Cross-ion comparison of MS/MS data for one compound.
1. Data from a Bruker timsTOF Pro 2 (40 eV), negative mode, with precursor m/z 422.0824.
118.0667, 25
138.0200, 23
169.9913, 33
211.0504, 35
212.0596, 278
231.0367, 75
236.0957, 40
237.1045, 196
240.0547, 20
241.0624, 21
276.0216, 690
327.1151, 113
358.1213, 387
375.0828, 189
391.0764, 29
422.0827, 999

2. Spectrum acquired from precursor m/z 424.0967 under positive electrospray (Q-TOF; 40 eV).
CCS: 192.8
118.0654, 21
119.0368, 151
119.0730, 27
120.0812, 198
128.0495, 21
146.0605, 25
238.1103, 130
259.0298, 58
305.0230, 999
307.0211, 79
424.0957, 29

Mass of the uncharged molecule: 423.0897 from 422.0824 as [M-H]-; 423.0894 from 424.0967 as [M+H]+.
{"formula": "C21H17N3O5S", "fragments": "from the [M-H]- precursor, 375.0828 C21H15N2O3S-, 237.1045 C15H13N2O-, 169.9913 C6H4NO3S-", "smiles": "O=C(c1ccc(NS(=O)(=O)c2cccc([N+](=O)[O-])c2)cc1)N1CCc2ccccc21", "name": "N-[4-(2,3-dihydro-1H-indole-1-carbonyl)phenyl]-3-nitrobenzene-1-sulfonamide"}
